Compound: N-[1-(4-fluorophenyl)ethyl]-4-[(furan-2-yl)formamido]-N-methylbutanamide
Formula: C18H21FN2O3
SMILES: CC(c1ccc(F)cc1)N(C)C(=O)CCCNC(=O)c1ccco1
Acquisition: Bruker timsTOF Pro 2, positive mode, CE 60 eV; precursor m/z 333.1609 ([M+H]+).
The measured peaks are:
77.038   0.301 / 95.013   1.000 / 97.045   0.031 / 100.076   0.077 / 102.047   0.027 / 103.054   0.839 / 121.045   0.026 / 123.061   0.341
CCS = 178.9
